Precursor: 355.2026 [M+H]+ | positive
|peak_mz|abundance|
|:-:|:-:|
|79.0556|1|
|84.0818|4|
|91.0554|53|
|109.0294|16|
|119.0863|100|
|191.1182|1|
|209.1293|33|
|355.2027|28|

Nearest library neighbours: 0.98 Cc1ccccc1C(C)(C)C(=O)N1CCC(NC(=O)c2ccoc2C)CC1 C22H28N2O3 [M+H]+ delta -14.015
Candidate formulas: C21H26N2O3 (+2.8 ppm), C13H31ClN6OS (-4.3 ppm), C15H27N6O2P (+5.7 ppm); 44 CHNOPSFCl formulas within 10 ppm
Proposed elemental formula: C21H26N2O3
Which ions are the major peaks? 209.1293 C11H17N2O2+; 119.0863 C9H11+; 109.0294 C6H5O2+; 84.0818 C5H10N+
Seeing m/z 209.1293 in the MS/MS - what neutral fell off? C10H10O
Structurally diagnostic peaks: 84.0818 = tetrahydropyridinium (piperidine type)
Q: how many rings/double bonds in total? 10
Identify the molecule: 2-methyl-N-[1-(2-methyl-2-phenylpropanoyl)piperidin-4-yl]furan-3-carboxamide
SMILES: c1(C(C)(C)C(=O)N2CCC(NC(=O)c3ccoc3C)CC2)ccccc1
Instrument: Bruker timsTOF Pro 2
CE: 20/40/60 eV combined
Collision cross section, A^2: 185.1
